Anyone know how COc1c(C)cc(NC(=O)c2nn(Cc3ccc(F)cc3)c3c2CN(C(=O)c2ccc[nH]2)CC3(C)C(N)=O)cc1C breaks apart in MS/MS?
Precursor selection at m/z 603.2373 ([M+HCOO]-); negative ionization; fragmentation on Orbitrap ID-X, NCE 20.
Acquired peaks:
61.988/2.6; 514.224/80.0; 557.229/100.0 <C30H30FN6O4->
